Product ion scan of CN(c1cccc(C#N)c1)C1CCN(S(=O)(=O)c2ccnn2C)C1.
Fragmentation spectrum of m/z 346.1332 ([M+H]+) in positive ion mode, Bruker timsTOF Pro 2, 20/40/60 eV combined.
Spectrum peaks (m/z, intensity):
97.040 28
118.053 11
133.077 18
145.007 70
157.075 7
159.092 13
214.065 31
346.134 100
